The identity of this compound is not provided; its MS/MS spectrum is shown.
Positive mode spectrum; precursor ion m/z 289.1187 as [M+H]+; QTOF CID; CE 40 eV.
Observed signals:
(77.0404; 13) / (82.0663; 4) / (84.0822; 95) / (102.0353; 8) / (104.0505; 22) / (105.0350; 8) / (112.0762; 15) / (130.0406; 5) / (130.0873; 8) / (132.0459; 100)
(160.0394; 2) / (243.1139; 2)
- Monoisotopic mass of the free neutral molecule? 288.1110
- Parent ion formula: C15H17N2O4+
- What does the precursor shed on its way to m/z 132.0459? C7H11NO3
- Empirical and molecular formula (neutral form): C15H16N2O4
- Canonical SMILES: CC1(C(=O)O)CCN(C(=O)Cc2noc3ccccc23)C1
